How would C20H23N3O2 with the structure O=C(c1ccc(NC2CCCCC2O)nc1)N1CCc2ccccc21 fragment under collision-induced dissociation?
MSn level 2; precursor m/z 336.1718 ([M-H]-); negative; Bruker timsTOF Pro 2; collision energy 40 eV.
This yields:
116.050|9% [C8H6N-]  118.067|25% [C8H8N-]  120.031|4% [C6H4N2O-]  121.040|6% [C6H5N2O-]  190.113|3%  238.099|100% [C14H12N3O-]  334.156|3%  336.171|4% [C20H22N3O2-]
Ion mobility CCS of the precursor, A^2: 190.6
